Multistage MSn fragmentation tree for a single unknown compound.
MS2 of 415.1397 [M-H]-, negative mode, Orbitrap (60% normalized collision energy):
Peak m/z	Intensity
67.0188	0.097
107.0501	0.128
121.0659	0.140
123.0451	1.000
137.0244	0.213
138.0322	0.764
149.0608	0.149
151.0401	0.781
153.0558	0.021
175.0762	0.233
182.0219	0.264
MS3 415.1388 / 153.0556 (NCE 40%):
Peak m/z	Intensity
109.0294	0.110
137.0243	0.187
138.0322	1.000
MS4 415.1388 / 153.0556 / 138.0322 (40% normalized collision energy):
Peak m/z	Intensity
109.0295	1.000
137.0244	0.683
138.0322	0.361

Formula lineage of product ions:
C22H23O8-, minus C14H14O5 gives C8H9O3-, minus CH3 gives C7H6O3-
{"formula": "C22H24O8", "smiles": "CC=CC1=CC2=C(CO1)C(=O)C(C)(O)C(OC(=O)c1c(O)cc(OC)c(O)c1C)C2"}
